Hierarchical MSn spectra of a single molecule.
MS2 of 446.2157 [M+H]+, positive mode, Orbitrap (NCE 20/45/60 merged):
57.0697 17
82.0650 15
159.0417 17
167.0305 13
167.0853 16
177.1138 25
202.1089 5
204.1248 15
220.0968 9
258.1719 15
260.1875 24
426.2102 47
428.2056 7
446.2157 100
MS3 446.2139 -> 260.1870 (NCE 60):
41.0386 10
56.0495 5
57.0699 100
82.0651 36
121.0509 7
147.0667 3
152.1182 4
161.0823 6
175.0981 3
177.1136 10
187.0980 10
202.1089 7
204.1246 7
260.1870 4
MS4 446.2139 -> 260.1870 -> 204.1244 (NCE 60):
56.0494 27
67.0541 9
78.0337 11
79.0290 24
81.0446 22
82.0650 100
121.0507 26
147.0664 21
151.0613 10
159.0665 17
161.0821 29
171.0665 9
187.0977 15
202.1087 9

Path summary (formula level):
C23H27F3N5O+ -(C9H5F3O)-> C14H22N5+ -(C4H8)-> C10H14N5+
{"formula": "C23H26F3N5O", "smiles": "CC(C)(C)c1ccc2nnc(C3CCN(C(=O)Cc4cccc(C(F)(F)F)c4)CC3)n2n1"}
